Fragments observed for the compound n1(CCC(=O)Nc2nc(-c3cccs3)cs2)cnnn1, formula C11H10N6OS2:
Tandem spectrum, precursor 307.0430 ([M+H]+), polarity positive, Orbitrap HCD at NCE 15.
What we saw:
72.044=6 = C3H6NO+,183.005=45 = C7H7N2S2+,195.005=44 = C8H7N2S2+
207.005=12 = C9H7N2S2+,208.000=54,208.984=21 = C8H5N2OS2+
219.005=44 = C10H7N2S2+,225.027=11,236.031=21
250.010=7,262.010=26,264.026=14
279.037=100,307.043=8 = C11H11N6OS2+
